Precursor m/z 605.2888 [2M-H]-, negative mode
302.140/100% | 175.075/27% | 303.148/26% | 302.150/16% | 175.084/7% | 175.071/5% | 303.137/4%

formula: C17H21NO4
fragments: 302.140 C17H20NO4-; 175.075 C11H11O2-
rdbe: 8
smiles: O=C(O)CC1CN(C(=O)c2ccc(C3CCC3)cc2)CCO1
instrument: Bruker timsTOF Pro 2
collision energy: 40 eV
ccs: 239.5
